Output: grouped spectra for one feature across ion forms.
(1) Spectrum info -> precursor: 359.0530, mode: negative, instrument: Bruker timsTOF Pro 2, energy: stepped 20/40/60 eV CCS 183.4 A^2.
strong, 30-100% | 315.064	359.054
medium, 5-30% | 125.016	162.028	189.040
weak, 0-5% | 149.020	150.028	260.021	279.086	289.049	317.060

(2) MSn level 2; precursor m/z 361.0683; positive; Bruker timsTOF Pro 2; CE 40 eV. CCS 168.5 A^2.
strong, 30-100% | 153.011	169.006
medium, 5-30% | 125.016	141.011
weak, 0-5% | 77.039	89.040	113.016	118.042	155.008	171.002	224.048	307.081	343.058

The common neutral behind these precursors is 360.0603 from 359.0530 as [M-H]-; 360.0610 from 361.0683 as [M+H]+.
Q: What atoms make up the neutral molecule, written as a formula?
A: C14H12ClF3N4O2
Q: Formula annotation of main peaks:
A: from the [M-H]- precursor, 315.064 C13H11ClF3N4-, 189.040 C6H4F3N4-, 162.028 C5H3F3N3-, 125.016 C7H6Cl-
Q: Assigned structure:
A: C(c1cc(C(=O)O)ccc1Cl)N1CCn2c(nnc2C(F)(F)F)C1
